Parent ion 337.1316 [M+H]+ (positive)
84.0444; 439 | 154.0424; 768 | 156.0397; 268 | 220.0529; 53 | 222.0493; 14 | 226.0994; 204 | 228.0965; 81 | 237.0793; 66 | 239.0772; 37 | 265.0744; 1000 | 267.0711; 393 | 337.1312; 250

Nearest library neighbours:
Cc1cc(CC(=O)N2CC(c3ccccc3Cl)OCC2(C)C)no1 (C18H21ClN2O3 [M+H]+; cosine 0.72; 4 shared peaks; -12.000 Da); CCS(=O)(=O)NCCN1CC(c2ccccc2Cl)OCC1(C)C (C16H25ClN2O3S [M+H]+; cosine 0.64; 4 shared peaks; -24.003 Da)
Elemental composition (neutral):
C17H21ClN2O3
Q: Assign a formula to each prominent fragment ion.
265.0744 C13H14ClN2O2+, 154.0424 C8H9ClN+, 84.0444 C4H6NO+
Chemical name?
(5S)-5-[2-(3-chlorophenyl)-5,5-dimethylmorpholine-4-carbonyl]pyrrolidin-2-one
Canonical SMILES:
CC1(C)COC(c2cccc(Cl)c2)CN1C(=O)C1CCC(=O)N1
Instrument:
Bruker timsTOF Pro 2
Collision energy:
20 eV
Collision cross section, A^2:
179.4
